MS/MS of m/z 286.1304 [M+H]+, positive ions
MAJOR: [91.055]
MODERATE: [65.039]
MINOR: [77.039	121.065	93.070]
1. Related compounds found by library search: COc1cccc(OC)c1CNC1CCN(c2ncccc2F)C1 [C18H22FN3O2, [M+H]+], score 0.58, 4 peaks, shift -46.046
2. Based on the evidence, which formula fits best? C14H15N5O2
3. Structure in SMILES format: COc1ccccc1CN(C)c1nc(=O)c2cn[nH]c2[nH]1
4. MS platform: Bruker timsTOF Pro 2
5. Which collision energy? 60 eV
6. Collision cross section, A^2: 162.8
